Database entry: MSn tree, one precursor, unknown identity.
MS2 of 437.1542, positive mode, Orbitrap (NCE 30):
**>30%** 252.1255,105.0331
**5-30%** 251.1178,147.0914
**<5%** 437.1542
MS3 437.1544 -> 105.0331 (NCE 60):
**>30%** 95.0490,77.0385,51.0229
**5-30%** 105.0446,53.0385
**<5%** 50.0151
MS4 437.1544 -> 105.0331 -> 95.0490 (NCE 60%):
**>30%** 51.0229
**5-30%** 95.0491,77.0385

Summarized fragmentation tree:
C24H25N2O4S+ -(C17H20N2O3S)-> C7H5O+
Q: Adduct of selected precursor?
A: [M+H]+
Q: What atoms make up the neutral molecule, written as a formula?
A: C24H24N2O4S
Q: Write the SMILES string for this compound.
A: N(c1ccc2c(c1)CCCN2C(=O)c1ccccc1)S(=O)(=O)CCOc1ccccc1
